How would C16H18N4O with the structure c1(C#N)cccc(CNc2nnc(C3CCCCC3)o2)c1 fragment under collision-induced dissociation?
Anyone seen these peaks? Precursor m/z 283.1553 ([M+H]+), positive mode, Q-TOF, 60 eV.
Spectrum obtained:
{116.0501, 100};{89.0393, 86};{90.0347, 7};{81.0704, 3};{79.0550, 2}
CCS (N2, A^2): 175.6
